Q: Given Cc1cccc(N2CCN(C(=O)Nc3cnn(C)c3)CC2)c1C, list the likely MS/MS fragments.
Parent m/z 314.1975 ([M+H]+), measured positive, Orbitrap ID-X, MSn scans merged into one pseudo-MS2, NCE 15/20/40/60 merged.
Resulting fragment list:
(44.0495, 3%), (79.0542, 3%), (95.0491, 3%), (105.0699, 6%), (117.0573, 10%), (118.0651, 6%), (124.0504, 6%), (130.0651, 3%), (131.0729, 4%), (132.0808, 16%), (133.0886, 22%), (134.0964, 6%), (146.0964, 4%), (148.1120, 40%), (189.1387, 3%), (191.1543, 100%)
